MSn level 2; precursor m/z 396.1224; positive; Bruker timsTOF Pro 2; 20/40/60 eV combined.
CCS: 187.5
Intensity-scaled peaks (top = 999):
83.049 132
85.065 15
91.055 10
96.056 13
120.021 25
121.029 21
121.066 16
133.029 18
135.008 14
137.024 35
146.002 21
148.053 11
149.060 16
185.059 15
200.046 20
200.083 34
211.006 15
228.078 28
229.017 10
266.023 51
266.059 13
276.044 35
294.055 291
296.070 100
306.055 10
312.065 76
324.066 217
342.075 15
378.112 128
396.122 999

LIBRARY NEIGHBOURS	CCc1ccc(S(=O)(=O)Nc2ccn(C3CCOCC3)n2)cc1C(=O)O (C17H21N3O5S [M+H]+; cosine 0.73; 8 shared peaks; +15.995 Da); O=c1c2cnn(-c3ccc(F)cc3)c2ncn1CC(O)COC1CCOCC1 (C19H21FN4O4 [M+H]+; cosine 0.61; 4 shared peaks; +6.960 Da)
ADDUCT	[M+H]+
NEUTRAL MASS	395.1151
CANDIDATE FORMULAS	C17H21N3O6S (0.0 ppm), C20H17F4NO3 (+1.7 ppm), C14H19F2N3O8 (+2.8 ppm), C9H24F2N7O2PS2 (+3.2 ppm), C14H25N3O6S2 (-8.5 ppm); 148 CHNOPSFCl formulas within 10 ppm
FORMULA	C17H21N3O6S
FRAGMENTS	324.066 C13H14N3O5S+; 294.055 C12H12N3O4S+; 83.049 C5H7O+
GROUPS	carboxylic acid, sulfonamide, benzene ring, pyrazole
SMILES	CCOc1ccc(S(=O)(=O)Nc2ccn(C3CCOCC3)n2)cc1C(=O)O
